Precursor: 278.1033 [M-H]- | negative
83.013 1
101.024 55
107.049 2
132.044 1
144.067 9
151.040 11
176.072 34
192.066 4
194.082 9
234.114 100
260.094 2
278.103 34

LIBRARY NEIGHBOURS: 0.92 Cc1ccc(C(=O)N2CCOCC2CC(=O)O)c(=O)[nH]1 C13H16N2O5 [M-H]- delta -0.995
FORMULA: C14H17NO5
FRAGMENTS: 234.114 C13H16NO3-, 194.082 C10H12NO3-, 192.066 C10H10NO3-, 176.072 C10H10NO2-, 144.067 C6H10NO3-, 101.024 C4H5O3-
GROUPS: carboxylic acid, amide, phenol, benzene ring, morpholine
NAME: 2-[4-(2-hydroxy-4-methylbenzoyl)morpholin-3-yl]acetic acid
SMILES: Cc1ccc(C(=O)N2CCOCC2CC(=O)O)c(O)c1
INSTRUMENT: Bruker timsTOF Pro 2
COLLISION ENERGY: 20 eV
CCS: 172.6
